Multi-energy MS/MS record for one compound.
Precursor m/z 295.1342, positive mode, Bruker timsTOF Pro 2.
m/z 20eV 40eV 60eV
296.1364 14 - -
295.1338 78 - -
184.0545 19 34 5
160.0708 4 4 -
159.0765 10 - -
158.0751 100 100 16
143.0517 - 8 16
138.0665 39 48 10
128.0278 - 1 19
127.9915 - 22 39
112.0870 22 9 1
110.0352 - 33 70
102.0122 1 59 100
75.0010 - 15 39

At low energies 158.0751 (C6H12N3S+) dominates the spectrum; 102.0122 (C2H4N3S+) does so at high energies.
Question: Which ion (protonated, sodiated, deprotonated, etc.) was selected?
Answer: [M+H]+
Question: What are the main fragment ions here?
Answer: 184.0545 C7H10N3OS+; 158.0751 C6H12N3S+; 138.0665 C6H8N3O+; 127.9915 C3H2N3OS+; 112.0870 C5H10N3+; 110.0352 C4H4N3O+; 102.0122 C2H4N3S+
Question: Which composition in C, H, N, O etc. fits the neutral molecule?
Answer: C12H18N6OS
Question: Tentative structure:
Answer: CCn1cc(NC(=O)Nc2nnc(C(C)(C)C)s2)cn1
